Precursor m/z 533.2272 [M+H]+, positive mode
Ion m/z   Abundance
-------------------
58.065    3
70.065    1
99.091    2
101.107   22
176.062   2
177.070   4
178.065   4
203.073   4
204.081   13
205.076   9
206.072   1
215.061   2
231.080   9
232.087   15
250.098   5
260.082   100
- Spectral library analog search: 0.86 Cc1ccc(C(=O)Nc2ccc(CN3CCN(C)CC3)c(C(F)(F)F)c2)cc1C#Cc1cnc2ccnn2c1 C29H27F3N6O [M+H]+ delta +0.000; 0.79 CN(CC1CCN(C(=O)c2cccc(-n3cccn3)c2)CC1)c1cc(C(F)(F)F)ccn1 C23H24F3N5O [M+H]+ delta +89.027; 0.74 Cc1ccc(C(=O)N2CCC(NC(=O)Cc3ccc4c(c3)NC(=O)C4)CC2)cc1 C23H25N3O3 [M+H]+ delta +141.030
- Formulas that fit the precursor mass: C23H35ClF2N6O2S (+0.1 ppm), C29H27F3N6O (+0.1 ppm), C16H37F4N6O5PS (-3.9 ppm); 200 CHNOPSFCl formulas within 5 ppm
- What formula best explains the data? C29H27F3N6O
- Label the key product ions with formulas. 260.082 C16H10N3O+, 232.087 C15H10N3+, 101.107 C5H13N2+, 58.065 C3H8N+
- What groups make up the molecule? amide; tertiary amine; benzene ring; pyridine; piperazine; pyrazole; trifluoromethyl
- Structure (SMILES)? Cc1ccc(C(=O)Nc2ccc(CN3CCN(C)CC3)c(C(F)(F)F)c2)cc1C#Cc1cnc2[nH]ncc2c1
- MS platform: Orbitrap ID-X
- CE: NCE 60%
